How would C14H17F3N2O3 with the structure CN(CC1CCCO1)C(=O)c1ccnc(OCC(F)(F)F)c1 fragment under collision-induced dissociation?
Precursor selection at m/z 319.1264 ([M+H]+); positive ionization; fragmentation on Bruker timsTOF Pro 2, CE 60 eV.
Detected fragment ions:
78.0342 34 C5H4N+
95.0365 19 C5H5NO+
101.0202 100
121.0264 28
149.0218 44
157.0339 21 C7H5F2NO+
176.0323 59 C7H5F3NO+
177.0400 84 C7H6F3NO+
Ion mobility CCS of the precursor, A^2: 170.4
